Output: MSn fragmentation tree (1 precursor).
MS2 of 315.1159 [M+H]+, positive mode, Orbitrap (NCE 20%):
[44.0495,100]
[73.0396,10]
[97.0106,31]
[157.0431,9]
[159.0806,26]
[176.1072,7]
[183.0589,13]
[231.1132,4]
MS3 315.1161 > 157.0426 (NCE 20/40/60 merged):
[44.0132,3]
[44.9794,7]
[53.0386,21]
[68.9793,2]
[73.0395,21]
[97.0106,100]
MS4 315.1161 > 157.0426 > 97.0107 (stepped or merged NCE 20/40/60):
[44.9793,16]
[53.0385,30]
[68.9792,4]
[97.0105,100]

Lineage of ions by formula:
C17H19N2O2S+ -(C11H10O)-> C6H9N2OS+ -(CH4N2O)-> C5H5S+
Formula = C17H18N2O2S
Smiles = CC(Cc1cc2ccccc2o1)NC(=O)NCc1cccs1
